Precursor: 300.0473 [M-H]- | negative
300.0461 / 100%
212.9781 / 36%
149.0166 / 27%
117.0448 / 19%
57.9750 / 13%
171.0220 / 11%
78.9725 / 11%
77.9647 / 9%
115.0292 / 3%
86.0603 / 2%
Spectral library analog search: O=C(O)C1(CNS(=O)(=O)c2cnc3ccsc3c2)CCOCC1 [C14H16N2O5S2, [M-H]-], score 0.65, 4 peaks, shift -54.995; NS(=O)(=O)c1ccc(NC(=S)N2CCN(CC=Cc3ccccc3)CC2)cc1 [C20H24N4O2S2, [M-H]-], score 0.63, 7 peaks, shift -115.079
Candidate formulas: C12H8FN7S (-0.1 ppm), C10H10F2N5O2P (+1.9 ppm), C7H11F3N5O3P (-1.9 ppm), C11H15N3O3S2 (-3.0 ppm); 26 CHNOPSFCl formulas within 5 ppm
Empirical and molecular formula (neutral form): C11H15N3O3S2
Can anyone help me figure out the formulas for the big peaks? 171.0220 C6H7N2O2S-; 149.0166 C7H5N2S-; 78.9725 HNO2S-; 77.9647 NO2S-; 57.9750 CNS-
Report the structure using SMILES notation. NS(=O)(=O)c1ccc(NC(=S)N2CCOCC2)cc1
Instrument: Orbitrap ID-X
CE: merged NCE 20/45/60
